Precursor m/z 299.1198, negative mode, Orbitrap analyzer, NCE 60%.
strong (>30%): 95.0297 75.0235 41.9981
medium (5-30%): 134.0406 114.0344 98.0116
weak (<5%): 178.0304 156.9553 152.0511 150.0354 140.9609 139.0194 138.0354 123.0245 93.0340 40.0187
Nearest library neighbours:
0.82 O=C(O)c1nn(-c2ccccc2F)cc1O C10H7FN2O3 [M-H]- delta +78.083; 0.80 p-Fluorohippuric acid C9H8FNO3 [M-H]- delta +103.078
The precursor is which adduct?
[M-H]-
What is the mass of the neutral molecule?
300.1274
Elemental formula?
C17H17FN2O2
Major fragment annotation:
134.0406 C8H5FN-; 98.0116 C3H2N2O2-; 95.0297 C6H4F-; 75.0235 C6H3-; 41.9981 CNO-
Any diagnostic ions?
41.9981 = cyanate
Substructures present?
amide; benzene ring; aryl fluoride
Compound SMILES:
CC(NC(=O)CNC(=O)c1cccc(F)c1)c1ccccc1
